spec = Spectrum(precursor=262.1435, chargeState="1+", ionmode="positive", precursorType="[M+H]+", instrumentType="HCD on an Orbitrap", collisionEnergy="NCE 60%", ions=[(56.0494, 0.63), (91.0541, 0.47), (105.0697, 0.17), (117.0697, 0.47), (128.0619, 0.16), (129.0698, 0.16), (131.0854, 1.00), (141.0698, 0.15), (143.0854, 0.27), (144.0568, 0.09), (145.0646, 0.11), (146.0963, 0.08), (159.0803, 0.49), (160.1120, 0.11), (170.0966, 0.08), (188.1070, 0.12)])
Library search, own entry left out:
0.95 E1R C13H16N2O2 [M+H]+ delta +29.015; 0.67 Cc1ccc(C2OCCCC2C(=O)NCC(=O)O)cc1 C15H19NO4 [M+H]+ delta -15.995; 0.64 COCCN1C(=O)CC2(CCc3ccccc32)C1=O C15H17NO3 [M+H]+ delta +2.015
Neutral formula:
C15H19NO3
Annotate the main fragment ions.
159.0803 C11H11O+; 131.0854 C10H11+; 117.0697 C9H9+; 91.0541 C7H7+; 56.0494 C3H6N+
Which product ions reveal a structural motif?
91.0541 = benzyl/tropylium
Compound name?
Ethyl 2-(2-methyl-5-oxo-3-phenylpyrrolidin-1-yl)acetate
Proposed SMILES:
CCOC(=O)CN1C(=O)CC(c2ccccc2)C1C
